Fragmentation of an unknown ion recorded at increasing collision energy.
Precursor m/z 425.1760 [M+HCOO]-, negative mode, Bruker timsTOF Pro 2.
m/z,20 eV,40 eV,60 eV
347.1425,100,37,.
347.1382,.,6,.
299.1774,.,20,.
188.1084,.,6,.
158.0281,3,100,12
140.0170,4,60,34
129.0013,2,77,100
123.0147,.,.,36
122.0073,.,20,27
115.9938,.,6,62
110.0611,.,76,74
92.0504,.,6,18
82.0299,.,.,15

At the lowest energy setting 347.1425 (C18H23N2O3S-) is the base peak; at the highest, 129.0013 (C5H5O2S-) is.
Question: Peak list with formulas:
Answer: 347.1425 C18H23N2O3S-, 299.1774 C18H23N2O2-, 158.0281 C6H8NO2S-, 140.0170 C6H6NOS-, 129.0013 C5H5O2S-, 115.9938 C4H4O2S-, 110.0611 C6H8NO-, 92.0504 C6H6N-
Question: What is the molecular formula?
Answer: C19H28N2O4S
Question: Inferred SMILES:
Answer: CCC(CCc1ccccc1)NC(=O)N1CC2C(OC)CS(=O)(=O)C2C1
